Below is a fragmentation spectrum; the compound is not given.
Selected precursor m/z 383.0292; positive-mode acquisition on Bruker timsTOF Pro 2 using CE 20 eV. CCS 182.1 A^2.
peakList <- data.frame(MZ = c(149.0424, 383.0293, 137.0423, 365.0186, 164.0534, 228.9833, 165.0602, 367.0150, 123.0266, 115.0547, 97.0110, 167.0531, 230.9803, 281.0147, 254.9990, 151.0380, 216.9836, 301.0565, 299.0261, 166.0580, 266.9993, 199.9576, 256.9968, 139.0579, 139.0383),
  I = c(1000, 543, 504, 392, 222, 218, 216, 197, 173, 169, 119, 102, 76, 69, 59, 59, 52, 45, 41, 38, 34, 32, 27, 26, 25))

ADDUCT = [M+H]+
NEUTRAL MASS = 382.0213
NEUTRAL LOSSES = H2O (water) to 365.0186
FORMULA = C16H15ClN2O3S2
SMILES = c1c(Cl)ccc(S(=O)(=O)N2CC(CO)C(c3ccsc3)C2)c1C#N
